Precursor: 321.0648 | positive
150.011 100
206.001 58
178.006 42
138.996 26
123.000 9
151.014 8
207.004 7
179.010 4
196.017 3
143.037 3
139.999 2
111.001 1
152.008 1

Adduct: [M+H]+
Formula: C15H13ClN2O4
Rdbe: 10
Smiles: O=C(O)C1CCN(C(=O)c2ncoc2-c2ccccc2Cl)C1
Instrument: Bruker timsTOF Pro 2
Collision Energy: 40 eV
